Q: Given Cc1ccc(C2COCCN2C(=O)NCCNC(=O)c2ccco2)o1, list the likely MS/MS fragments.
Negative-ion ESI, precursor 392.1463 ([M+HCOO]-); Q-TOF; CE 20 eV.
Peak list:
136.0763 : 61 C8H10NO- | 166.0872 : 460 C9H12NO2- | 179.0460 : 999 C8H7N2O3- | 346.1402 : 969 C17H20N3O5-
Ion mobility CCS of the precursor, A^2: 191.2
